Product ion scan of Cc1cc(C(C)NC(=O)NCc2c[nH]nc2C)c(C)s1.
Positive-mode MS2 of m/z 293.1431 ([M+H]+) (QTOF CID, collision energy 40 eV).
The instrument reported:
idx,mz,rel_int
1,139.0584,999
2,111.0275,251
3,95.0613,198
4,138.0673,138
5,83.0615,132
6,105.0708,79
7,124.0354,71
8,97.0116,52
9,106.0782,35
10,91.0557,28
11,99.0270,20
CCS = 172.9
